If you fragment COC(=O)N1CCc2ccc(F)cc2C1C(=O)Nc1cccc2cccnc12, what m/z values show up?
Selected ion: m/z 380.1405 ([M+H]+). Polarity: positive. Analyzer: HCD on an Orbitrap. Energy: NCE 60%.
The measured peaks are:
strong (>30%): 164.0869 [C10H11FN+] 208.0769 [C11H11FNO2+]
medium (5-30%): 42.0339 [C2H4N+] 135.0603 [C9H8F+] 149.0634 [C9H8FN+]
weak (<5%): 133.0446 [C9H6F+] 148.0556 [C9H7FN+] 150.0713 [C9H9FN+] 171.0553 [C10H7N2O+]
